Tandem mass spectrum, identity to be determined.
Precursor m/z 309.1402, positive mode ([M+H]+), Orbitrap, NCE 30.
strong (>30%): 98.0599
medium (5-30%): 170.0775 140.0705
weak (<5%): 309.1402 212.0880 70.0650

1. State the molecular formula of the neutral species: C16H18F2N2O2
2. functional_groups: amide; lactam; benzene ring; aryl fluoride
3. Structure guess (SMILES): Fc1cc2c(cc1F)N(C(=O)CC1CCCC(=O)N1)CCC2
